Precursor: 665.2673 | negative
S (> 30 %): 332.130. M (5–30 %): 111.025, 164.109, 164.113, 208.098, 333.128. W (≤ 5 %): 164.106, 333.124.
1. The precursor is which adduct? [2M-H]-
2. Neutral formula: C18H20FNO4
3. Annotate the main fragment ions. 332.130 C18H19FNO4-, 208.098 C11H14NO3-, 111.025 C6H4FO-
4. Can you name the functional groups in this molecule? carboxylic acid; amide; benzene ring; aryl fluoride
5. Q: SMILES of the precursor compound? O=C(O)C12CCC(C(=O)N3CCOc4cccc(F)c4C3)(CC1)C2
6. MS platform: Bruker timsTOF Pro 2
7. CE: 60 eV
8. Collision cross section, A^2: 255.8
